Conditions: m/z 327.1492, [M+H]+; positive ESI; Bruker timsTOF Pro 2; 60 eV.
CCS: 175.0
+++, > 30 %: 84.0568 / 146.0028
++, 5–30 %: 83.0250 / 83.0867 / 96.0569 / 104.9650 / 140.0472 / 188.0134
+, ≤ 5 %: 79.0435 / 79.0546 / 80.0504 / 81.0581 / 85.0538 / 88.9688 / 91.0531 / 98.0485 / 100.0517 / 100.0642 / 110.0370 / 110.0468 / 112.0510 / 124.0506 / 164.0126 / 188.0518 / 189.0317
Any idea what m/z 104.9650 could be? C2HO3S+. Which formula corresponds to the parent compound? C14H22N4O3S. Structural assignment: Cc1nnc(S(=O)(=O)CC(=O)NC2CC2)n1C1CCCCC1. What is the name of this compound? 2-[(4-cyclohexyl-5-methyl-4H-1,2,4-triazol-3-yl)sulfonyl]-N-cyclopropylacetamide.
